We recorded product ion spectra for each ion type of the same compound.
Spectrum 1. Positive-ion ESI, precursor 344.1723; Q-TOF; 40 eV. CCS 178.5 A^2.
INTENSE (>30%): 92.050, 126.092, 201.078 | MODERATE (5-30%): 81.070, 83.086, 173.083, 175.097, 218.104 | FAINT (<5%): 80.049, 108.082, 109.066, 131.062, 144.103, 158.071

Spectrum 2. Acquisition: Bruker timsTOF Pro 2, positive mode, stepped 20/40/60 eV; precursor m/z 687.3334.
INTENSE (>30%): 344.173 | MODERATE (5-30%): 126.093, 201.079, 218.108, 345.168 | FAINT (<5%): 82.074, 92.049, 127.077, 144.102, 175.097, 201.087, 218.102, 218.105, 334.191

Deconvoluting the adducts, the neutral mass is 343.1650 from 344.1723 as [M+H]+; 343.1631 from 687.3334 as [2M+H]+.
What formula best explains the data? C17H21N5O3
Annotate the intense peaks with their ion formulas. from the [M+H]+ precursor, 218.104 C10H12N5O+, 201.078 C10H9N4O+, 126.092 C7H12NO+, 92.050 C6H6N+, 81.070 C6H9+
Structure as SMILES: O=C(Nc1cnn(Cc2cccnc2)c1)NC1CCC(C(=O)O)CC1
